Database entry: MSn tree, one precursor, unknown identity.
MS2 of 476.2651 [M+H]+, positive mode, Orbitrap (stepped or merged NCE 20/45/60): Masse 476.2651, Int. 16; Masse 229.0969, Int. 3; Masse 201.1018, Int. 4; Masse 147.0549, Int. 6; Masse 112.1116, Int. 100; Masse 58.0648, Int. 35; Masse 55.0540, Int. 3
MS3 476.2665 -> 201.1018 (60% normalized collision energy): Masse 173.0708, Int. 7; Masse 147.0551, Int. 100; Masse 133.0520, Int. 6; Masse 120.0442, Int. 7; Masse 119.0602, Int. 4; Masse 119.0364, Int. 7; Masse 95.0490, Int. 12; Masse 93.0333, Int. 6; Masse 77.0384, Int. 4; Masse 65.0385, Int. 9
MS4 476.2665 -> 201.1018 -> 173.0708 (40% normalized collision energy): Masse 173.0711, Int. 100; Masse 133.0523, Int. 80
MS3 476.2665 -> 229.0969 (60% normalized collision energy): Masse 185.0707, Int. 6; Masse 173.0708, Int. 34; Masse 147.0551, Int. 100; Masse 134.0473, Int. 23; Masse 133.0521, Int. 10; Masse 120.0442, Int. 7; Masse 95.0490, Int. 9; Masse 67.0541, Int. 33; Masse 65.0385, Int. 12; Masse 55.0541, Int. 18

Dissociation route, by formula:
C27H34N5O3+ -(C15H21N3O2)-> C12H13N2O+ -(C2H4)-> C10H9N2O+
C27H34N5O3+ -(C14H21N3O)-> C13H13N2O2+
{"formula": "C27H33N5O3", "smiles": "O=C(CN1CCCCCC1)Nc1cccc(NC(=O)C2CCN(c3nc4ccccc4o3)CC2)c1"}
